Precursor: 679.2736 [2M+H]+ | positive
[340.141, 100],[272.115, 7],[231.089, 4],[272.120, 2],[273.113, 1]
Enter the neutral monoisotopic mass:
339.1331
Write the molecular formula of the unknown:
C17H17N5O3
Note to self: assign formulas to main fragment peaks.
340.141 C17H18N5O3+; 272.115 C13H14N5O2+; 231.089 C11H11N4O2+
What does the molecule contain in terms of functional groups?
amide; lactam; pyridine; furan; pyrazole
Which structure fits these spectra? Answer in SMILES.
C1(C(=O)Nc2cnc3[nH]nc(C)c3c2)CC(=O)N(Cc2ccco2)C1
Name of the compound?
1-[(furan-2-yl)methyl]-N-{3-methyl-1H-pyrazolo[3,4-b]pyridin-5-yl}-5-oxopyrrolidine-3-carboxamide
Instrument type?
Bruker timsTOF Pro 2
Energy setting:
40 eV
Collision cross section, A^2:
242.9
